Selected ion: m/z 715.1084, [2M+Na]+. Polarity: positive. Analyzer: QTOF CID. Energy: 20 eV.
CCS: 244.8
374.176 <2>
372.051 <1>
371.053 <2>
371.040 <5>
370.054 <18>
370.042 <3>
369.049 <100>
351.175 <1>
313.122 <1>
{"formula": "C14H13F3N2O3S"}
